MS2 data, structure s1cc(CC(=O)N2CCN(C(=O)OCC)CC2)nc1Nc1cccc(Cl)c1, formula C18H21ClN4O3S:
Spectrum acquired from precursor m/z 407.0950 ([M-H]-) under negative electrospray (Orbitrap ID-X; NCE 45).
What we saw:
{"moz": [151.0059,154.0420,183.0587,248.9884,259.0359,335.0728,407.0948],
 "rel": [1.00,0.03,0.09,0.28,0.03,0.12,0.08],
 "ion": ["","","","C11H6ClN2OS-","","C15H16ClN4OS-","C18H20ClN4O3S-"]}
